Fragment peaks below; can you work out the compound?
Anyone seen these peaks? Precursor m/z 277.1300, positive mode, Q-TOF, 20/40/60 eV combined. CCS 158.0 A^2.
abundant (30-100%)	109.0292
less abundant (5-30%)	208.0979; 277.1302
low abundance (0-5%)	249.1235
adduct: [M+H]+
formula: C13H16N4O3
smiles: Cc1occc1C(=O)N1CCOC(Cn2ccnn2)C1
name: 4-(2-methylfuran-3-carbonyl)-2-[(1H-1,2,3-triazol-1-yl)methyl]morpholine
